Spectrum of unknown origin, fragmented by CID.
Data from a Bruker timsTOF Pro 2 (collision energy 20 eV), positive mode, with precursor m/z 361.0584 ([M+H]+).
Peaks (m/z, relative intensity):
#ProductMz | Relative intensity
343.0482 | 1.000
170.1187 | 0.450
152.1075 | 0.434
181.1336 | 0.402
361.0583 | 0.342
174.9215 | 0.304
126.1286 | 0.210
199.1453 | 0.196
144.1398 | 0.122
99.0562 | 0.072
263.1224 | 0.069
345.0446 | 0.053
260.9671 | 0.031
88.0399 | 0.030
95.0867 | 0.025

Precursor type [M+H]+; M(neutral) = 361.0584 - 1.0073 = 360.0511 Da.
Allowing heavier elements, C14H21BrN2O2S fits at +1.1 ppm (RDBE 5).
Explained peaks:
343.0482 C14H20BrN2OS+, loss of water (H2O)
199.1453 C10H19N2O2+, loss of C4H3BrS
181.1336 C10H17N2O+, loss of C4H5BrOS
174.9215 C5H4BrS+, loss of C9H18N2O2
170.1187 C9H16NO2+, loss of C5H6BrNS
152.1075 C9H14NO+, loss of C5H8BrNOS
126.1286 C8H16N+, loss of C6H6BrNO2S
Top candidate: 3-[(5-bromothiophen-2-yl)methyl]-1-[(2-hydroxycyclohexyl)methyl]-1-methylurea, C14H21BrN2O2S, SMILES CN(CC1CCCCC1O)C(=O)NCc1ccc(Br)s1
Can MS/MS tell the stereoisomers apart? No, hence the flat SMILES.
